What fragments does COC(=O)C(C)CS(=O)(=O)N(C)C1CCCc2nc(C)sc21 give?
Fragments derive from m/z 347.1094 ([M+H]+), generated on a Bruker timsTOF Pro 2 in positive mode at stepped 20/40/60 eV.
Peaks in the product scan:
ProductMz	RelativeIntensity	annotation
152.0529	1.00	C8H10NS+
347.1096	0.68	C14H23N2O4S2+
167.0640	0.52	C8H11N2S+
153.0513	0.49
154.0555	0.26	C7H10N2S+
139.0327	0.16	C6H7N2S+
111.0268	0.11	C6H7S+
126.0376	0.10	C6H8NS+
182.0873	0.10	C9H14N2S+
112.0229	0.08	C5H6NS+
138.0281	0.07
CCS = 176.7
